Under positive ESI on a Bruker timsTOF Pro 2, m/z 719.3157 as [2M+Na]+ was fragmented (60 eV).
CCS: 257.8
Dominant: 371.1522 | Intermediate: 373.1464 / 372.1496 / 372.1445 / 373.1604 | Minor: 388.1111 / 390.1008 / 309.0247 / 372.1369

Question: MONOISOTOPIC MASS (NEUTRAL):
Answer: 348.1620
Question: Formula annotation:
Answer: C17H24N4O2S
